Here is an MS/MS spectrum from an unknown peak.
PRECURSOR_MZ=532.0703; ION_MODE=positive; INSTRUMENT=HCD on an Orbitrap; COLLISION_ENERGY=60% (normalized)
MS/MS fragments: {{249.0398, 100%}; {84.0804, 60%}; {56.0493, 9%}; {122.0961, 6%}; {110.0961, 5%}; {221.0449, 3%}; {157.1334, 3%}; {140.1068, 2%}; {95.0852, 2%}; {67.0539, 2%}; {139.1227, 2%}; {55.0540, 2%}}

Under [M+H]+, neutral M equals 532.0703 - 1.0073 = 531.0630 Da.
The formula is C21H21F3IN3O2 (-0.1 ppm, RDBE 11).
Identify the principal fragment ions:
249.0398 C13H6F3NO+, loss of C8H16IN2O
122.0961 C8H12N+, loss of C13H10F3IN2O2
110.0961 C7H12N+, loss of C14H10F3IN2O2
84.0804 C5H10N+, loss of C16H12F3IN2O2; tetrahydropyridinium (piperidine type)
56.0493 C3H6N+, loss of C18H16F3IN2O2
Proposed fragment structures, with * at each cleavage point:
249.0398 *C(=O)c1ccc(F)c(F)c1Nc1ccc(*)cc1F
84.0804 *C1CCCCN1
56.0493 *CCCN*
Final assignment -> Cobimetinib, C21H21F3IN3O2, O=C(c1ccc(F)c(F)c1Nc1ccc(I)cc1F)N1CC(O)(C2CCCCN2)C1
